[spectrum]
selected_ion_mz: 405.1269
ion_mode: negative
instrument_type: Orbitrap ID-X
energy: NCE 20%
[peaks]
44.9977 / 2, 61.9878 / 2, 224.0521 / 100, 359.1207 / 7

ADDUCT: [M+HCOO]-
FORMULA: C19H18F2N2O3
NAME: N-[(3,5-difluorophenyl)methyl]-1-(4-methoxyphenyl)-5-oxopyrrolidine-3-carboxamide
SMILES: COc1ccc(N2CC(C(=O)NCc3cc(F)cc(F)c3)CC2=O)cc1
